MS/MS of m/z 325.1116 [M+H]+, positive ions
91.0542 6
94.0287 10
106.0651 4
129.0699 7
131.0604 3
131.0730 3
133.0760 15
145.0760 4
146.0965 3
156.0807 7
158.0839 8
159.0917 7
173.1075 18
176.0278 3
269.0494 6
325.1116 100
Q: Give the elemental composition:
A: C17H16N4OS
Q: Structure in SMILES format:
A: CC(C)(C)c1ccc(-c2nn3c(-c4ccco4)nnc3s2)cc1
Q: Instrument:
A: Orbitrap ID-X
Q: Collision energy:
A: NCE 20/45/60 merged
